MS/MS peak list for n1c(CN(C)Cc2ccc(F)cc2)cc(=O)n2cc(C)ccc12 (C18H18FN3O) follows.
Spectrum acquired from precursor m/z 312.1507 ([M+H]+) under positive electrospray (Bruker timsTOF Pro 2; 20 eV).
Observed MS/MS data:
312.1512 100
281.1088 51
109.0452 41
203.1058 36
204.0827 7
294.1412 5
253.1144 4
202.0974 3
